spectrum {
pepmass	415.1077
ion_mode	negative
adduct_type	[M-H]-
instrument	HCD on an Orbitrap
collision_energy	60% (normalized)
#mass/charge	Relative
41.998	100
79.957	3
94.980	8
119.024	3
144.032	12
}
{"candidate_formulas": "C21H17N6O2P (-0.2 ppm), C19H20N4O5S (-1.1 ppm), C13H19F3N4O8 (-1.3 ppm), C16H27Cl2F5S (+4.6 ppm); 114 CHNOPSFCl formulas within 5 ppm", "formula": "C19H20N4O5S", "diagnostic_ions": "41.998 = cyanate", "smiles": "COc1ccccc1CNC(=O)c1nnc(-c2ccc(S(=O)(=O)N(C)C)cc2)o1", "name": "5-[4-(DIMETHYLSULFAMOYL)PHENYL]-N-[(2-METHOXYPHENYL)METHYL]-1,3,4-OXADIAZOLE-2-CARBOXAMIDE"}
